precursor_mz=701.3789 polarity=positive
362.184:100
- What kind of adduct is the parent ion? [2M+Na]+
- Top-ranked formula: C20H25N3O2
- MS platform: Bruker timsTOF Pro 2
- Collision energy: 20 eV
- Collision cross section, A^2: 276.7
